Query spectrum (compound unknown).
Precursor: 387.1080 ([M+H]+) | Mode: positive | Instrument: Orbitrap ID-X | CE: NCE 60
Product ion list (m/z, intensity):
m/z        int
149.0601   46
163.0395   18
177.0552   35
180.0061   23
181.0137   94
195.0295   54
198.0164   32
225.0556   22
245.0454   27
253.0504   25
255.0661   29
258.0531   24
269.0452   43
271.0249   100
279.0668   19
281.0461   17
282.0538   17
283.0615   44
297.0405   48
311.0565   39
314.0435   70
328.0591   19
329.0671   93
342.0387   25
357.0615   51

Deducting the [M+H]+ adduct from the precursor gives 387.1080 - 1.0073 = 386.1007 Da.
Mass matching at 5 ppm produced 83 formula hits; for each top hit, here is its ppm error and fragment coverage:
C13H18N6O6S -0.3 ppm, 98%
C16H14F4N4O3 +1.3 ppm, 92%
C20H18O8 +1.4 ppm, 100%
Note: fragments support C20H18O8 best. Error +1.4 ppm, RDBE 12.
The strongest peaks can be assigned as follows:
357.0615 C18H13O8+, loss of C2H6
329.0671 C17H13O7+, loss of C3H6O
311.0565 C17H11O6+, loss of C3H8O2
177.0552 C10H9O3+, loss of C10H10O5
149.0601 C9H9O2+, loss of C11H10O6
The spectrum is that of Irisflorentin, C20H18O8, SMILES COc1cc(-c2coc3cc4c(c(OC)c3c2=O)OCO4)cc(OC)c1OC.
From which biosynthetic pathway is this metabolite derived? Shikimates and Phenylpropanoids; Isoflavonoids
Documented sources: Iris domestica, Iris tingitana, Iris tectorum, Iris potaninii and others
